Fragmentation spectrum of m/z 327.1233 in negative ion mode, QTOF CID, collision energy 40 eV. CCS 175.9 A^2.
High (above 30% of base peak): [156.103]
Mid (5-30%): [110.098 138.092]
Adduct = [M-H]-
Candidate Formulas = C14H21ClN4O3 (+1.1 ppm), C20H24S2 (-4.2 ppm), C15H21F5S (+6.6 ppm); 58 CHNOPSFCl formulas within 10 ppm
Formula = C14H21ClN4O3
Groups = carboxylic acid, urea, piperidine, pyrazole, aryl chloride
Smiles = Cn1cc(Cl)c(CNC(=O)N2CCCCC2CCC(=O)O)n1
